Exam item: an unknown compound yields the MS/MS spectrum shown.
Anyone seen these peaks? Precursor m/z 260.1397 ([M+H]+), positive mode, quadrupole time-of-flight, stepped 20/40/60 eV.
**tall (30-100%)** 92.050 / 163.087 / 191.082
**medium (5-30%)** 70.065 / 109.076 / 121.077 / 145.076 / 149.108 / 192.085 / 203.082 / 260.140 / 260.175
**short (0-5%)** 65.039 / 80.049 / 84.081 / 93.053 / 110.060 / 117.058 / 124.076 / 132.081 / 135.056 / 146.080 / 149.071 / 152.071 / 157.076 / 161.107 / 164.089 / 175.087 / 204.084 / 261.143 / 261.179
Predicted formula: C14H17N3O2
Structure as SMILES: Cc1cccc(NC(=O)C2CC(=O)N(C3CC3)C2)n1
What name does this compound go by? 1-cyclopropyl-N-(6-methylpyridin-2-yl)-5-oxopyrrolidine-3-carboxamide
